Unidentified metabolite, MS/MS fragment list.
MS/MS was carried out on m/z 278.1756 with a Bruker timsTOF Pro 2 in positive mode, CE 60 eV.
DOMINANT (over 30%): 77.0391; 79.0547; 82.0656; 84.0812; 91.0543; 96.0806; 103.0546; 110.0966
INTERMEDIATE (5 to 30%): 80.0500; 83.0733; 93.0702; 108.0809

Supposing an [M+H]+ ion, M works out to 278.1756 - 1.0073 = 277.1683 Da.
Of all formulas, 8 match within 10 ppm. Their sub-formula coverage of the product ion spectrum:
C9H23N7OS -0.6 ppm, 64%
C16H23NO3 +1.9 ppm, 100%
C14H20FN5 -7.0 ppm, 100%
Fragment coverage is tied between C16H23NO3 and C14H20FN5; the assignment is C16H23NO3 (+1.9 ppm, RDBE 6).
Subformula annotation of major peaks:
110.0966 C7H12N+, loss of C9H12O3
103.0546 C8H7+, loss of C8H17NO3
96.0806 C6H10N+, loss of C10H14O3
91.0543 C7H7+, loss of C9H17NO3; benzyl/tropylium
84.0812 C5H10N+, loss of C11H14O3; tetrahydropyridinium (piperidine type)
83.0733 C5H9N+, loss of C11H15O3
82.0656 C5H8N+, loss of C11H16O3
79.0547 C6H7+, loss of C10H17NO3
77.0391 C6H5+, loss of C10H19NO3; phenyl
All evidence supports C16H23NO3 with the connectivity CCc1cccc(OCCN2CCCC(C(=O)O)C2)c1.
Mirror-image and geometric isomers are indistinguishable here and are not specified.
